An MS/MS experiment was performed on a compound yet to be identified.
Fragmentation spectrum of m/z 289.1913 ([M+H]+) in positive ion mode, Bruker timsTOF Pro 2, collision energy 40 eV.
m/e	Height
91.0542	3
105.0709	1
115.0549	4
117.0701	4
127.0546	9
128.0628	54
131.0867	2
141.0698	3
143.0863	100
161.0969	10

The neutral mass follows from [M+H]+ as 289.1913 - 1.0073 = 288.1840 Da.
With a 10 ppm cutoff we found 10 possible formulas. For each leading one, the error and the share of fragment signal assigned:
C17H24N2O2 +0.9 ppm, 95%
C10H24N8S -1.5 ppm, 0%
C7H22F2N8O2 +2.2 ppm, 8%
C12H25ClN6 +3.8 ppm, 0%
C10H21FN8O +6.2 ppm, 88%
Top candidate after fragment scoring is C17H24N2O2 at +0.9 ppm with RDBE 7.
Key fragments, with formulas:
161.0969 C11H13O+, loss of C6H12N2O
143.0863 C11H11+, loss of C6H14N2O2
141.0698 C11H9+, loss of C6H16N2O2
128.0628 C10H8+, loss of C7H17N2O2
127.0546 C10H7+, loss of C7H18N2O2
117.0701 C9H9+, loss of C8H16N2O2
115.0549 C9H7+, loss of C8H18N2O2
91.0542 C7H7+, loss of C10H18N2O2; benzyl/tropylium
So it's CC(C)Cc1ccccc1C(=O)NCC(=O)NCC1CC1, which fits C17H24N2O2.
